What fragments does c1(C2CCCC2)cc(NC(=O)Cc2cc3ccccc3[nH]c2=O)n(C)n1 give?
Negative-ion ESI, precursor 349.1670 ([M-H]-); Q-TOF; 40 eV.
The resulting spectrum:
pico 149.0956 intens. 4
pico 156.0451 intens. 3
pico 158.0615 intens. 100
pico 164.1190 intens. 14
pico 184.0408 intens. 67
Collision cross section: 206.2
